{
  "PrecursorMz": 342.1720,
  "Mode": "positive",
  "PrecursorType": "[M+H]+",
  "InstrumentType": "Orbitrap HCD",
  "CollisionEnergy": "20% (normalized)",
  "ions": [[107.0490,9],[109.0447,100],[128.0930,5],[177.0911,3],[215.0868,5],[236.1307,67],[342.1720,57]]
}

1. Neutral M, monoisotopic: 341.1652
2. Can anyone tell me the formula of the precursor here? C18H21FN5O+
3. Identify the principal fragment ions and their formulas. 215.0868 C14H12FO+, 109.0447 C7H6F+, 107.0490 C7H7O+
4. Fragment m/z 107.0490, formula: C7H7O+
5. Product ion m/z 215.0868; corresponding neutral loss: C4H9N5
6. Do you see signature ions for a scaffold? 109.0447 = fluorobenzyl
7. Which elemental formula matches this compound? C18H20FN5O
8. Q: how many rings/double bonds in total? 11
9. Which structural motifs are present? aniline nitrogen, benzene ring, aryl fluoride
10. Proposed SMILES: CCCn1nnnc1NCc1ccccc1OCc1ccc(F)cc1
